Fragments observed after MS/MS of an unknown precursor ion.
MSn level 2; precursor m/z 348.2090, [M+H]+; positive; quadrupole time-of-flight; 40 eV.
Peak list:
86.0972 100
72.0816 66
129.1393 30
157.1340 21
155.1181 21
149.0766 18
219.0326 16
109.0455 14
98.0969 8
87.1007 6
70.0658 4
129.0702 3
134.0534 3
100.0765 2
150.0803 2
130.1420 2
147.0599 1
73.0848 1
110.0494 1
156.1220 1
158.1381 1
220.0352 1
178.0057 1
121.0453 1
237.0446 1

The [M+H]+ assignment implies a neutral mass of 348.2090 - 1.0073 = 347.2017 Da.
formula_candidates=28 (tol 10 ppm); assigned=C19H26FN3O2; error=+2.4 ppm; rdbe=8
Interpretation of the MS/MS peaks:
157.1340 C8H17N2O+, loss of C11H10FNO
155.1181 C8H15N2O+, loss of C11H12FNO
129.1393 C7H17N2+, loss of C12H10FNO2
86.0972 C5H12N+, loss of C14H15FN2O2
72.0816 C4H10N+, loss of C15H17FN2O2
Rough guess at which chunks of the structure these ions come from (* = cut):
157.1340 *N1CCCN(CCC)C(=O)C1
155.1181 *N1CCCN(CCC)C(=O)C1
86.0972 *CCN(*)CCC
72.0816 *CN(*)CCC
The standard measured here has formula C19H26FN3O2 and structure CCCN1CCCN(C(=O)NC2CC(c3ccccc3F)C2)CC1=O.
